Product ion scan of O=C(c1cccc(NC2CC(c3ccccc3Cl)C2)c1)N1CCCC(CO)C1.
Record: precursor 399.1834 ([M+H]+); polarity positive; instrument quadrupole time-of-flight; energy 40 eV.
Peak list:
<peaks>
91.0553:72,
117.0585:78,
118.0661:269,
146.0609:67,
214.0432:52,
220.1128:69,
221.1206:73,
230.0740:36,
256.0897:86,
284.0842:1000
</peaks>
